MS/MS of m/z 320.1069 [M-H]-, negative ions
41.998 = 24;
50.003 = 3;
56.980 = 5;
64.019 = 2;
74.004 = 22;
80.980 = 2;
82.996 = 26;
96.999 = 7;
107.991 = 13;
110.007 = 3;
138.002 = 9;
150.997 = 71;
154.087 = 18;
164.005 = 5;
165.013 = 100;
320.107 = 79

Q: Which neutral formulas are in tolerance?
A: C11H23F3NO2PS (+0.8 ppm), C15H19N3O3S (-1.7 ppm), C10H19F4N3O2S (+2.4 ppm); 27 CHNOPSFCl formulas within 5 ppm
Q: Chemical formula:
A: C15H19N3O3S
Q: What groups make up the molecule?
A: amide; alcohol; thiophene; pyrimidine
Q: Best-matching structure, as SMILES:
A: c12ccsc1ncn(CC(=O)NCC1(O)CCCCC1)c2=O
Q: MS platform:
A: Orbitrap ID-X, MSn scans merged into one pseudo-MS2
Q: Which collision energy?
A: NCE 20/30/40/45/60 merged
